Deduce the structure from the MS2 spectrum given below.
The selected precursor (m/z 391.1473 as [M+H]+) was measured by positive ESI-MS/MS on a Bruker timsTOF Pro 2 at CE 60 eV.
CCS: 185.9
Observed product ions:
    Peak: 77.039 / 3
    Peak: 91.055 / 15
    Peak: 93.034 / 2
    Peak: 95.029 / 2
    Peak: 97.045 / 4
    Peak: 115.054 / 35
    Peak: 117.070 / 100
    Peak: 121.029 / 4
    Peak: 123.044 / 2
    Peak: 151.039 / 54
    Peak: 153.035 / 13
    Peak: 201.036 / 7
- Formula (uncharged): C20H20F2N2O4
- Functional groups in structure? urea; benzene ring
- Can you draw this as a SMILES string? CN(C(=O)NCc1cc2c(cc1OC(F)F)OCO2)C1CCc2ccccc21
